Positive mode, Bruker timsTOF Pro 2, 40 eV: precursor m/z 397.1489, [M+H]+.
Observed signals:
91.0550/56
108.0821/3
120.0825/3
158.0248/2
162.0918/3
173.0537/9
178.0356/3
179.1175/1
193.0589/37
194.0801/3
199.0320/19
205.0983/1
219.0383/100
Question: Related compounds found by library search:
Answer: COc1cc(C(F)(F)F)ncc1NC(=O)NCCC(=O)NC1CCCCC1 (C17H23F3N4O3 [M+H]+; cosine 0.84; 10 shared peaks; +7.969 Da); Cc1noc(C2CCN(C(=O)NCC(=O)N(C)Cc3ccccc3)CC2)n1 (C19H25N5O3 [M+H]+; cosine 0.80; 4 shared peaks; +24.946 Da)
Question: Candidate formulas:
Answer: C18H19F3N4O3 (+1.8 ppm), C11H22F2N10S2 (-5.6 ppm), C21H16N8O (-7.8 ppm); 145 CHNOPSFCl formulas within 10 ppm
Question: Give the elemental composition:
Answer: C18H19F3N4O3
Question: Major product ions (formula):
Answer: 219.0383 C8H6F3N2O2+; 193.0589 C7H8F3N2O+; 178.0356 C6H5F3N2O+
Question: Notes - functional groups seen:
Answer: amide; methoxy; urea; benzene ring; pyridine; trifluoromethyl
Question: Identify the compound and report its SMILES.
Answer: COc1cc(C(F)(F)F)ncc1NC(=O)NCCC(=O)NCc1ccccc1
Question: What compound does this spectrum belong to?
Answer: N-benzyl-3-({[4-methoxy-6-(trifluoromethyl)pyridin-3-yl]carbamoyl}amino)propanamide
